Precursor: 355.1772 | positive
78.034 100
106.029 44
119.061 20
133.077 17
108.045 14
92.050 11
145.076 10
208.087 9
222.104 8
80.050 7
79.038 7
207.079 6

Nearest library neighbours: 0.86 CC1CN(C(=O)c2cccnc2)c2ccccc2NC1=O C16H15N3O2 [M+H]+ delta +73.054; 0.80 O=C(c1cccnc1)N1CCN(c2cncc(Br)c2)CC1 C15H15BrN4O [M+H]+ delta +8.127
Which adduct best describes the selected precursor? [M+H]+
Uncharged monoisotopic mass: 354.1692
Possible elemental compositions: C19H22N4O3 (+2.1 ppm), C14H20F2N8O (-8.2 ppm), C16H23F5N2O (-8.8 ppm); 51 CHNOPSFCl formulas within 10 ppm
What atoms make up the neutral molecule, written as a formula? C19H22N4O3
Formula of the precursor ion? C19H23N4O3+
Main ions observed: 119.061 C7H7N2+, 106.029 C6H4NO+, 78.034 C5H4N+
Proposed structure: CCN1CCN(c2ccccc2NC(=O)c2ccc(C(=O)O)nc2)CC1
Exam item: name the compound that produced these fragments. 5-{[2-(4-ethylpiperazin-1-yl)phenyl]carbamoyl}pyridine-2-carboxylic acid
MS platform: Bruker timsTOF Pro 2
Which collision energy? 60 eV
CCS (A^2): 188.8
